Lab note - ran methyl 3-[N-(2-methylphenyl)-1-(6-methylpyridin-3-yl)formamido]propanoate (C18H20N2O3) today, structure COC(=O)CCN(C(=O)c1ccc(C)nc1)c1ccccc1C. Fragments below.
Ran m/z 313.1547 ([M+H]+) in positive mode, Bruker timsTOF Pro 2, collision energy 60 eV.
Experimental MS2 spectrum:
92.0495	999
93.0573	651
94.0647	197
120.0447	152
197.1074	140
65.0386	111
211.0872	70
78.0338	62
Ion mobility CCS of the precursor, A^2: 173.3
